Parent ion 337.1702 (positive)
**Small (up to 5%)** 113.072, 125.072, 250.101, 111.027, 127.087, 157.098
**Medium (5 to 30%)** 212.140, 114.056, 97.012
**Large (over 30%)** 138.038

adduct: [M+H]+
formula: C16H24N4O2S
precursor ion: C16H25N4O2S+
groups: tertiary amine, urea, piperazine, morpholine, thiazole
name: 4-[4-({4H,5H,6H-cyclopenta[d][1,3]thiazol-2-yl}methyl)piperazine-1-carbonyl]morpholine
smiles: C1CCc2sc(CN3CCN(C(=O)N4CCOCC4)CC3)nc21
instrument: Bruker timsTOF Pro 2
collision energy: 40 eV
ccs: 180.3
